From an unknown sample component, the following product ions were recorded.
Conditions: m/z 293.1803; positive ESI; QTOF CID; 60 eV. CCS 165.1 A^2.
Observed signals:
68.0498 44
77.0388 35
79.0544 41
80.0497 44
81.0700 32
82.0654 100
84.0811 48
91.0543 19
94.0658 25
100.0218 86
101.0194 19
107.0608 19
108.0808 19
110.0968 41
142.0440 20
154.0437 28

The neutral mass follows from [M+H]+ as 293.1803 - 1.0073 = 292.1730 Da.
13 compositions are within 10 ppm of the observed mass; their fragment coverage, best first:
C15H24N4S +2.9 ppm, 97%
C12H22F2N4O2 +6.6 ppm, 88%
C12H25FN4OS -1.0 ppm, 84%
C17H25ClN2 +8.2 ppm, 80%
C17H22F2N2 -7.1 ppm, 78%
Record: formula C15H24N4S; mass accuracy +2.9 ppm; RDBE 6; chosen by fragment support.
Annotated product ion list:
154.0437 C6H8N3S+, loss of C9H17N
110.0968 C7H12N+, loss of C8H13N3S
84.0811 C5H10N+, loss of C10H15N3S
82.0654 C5H8N+, loss of C10H17N3S
81.0700 C6H9+, loss of C9H16N4S
80.0497 C5H6N+, loss of C10H19N3S
79.0544 C6H7+, loss of C9H18N4S
77.0388 C6H5+, loss of C9H20N4S
68.0498 C4H6N+, loss of C11H19N3S
Cleavage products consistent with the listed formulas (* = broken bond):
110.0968 *C1CCC(*)N1C(C)C
Best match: CC(C)N1C2CCC1CN(c1nc(C3CC3)ns1)CC2 [C15H24N4S]
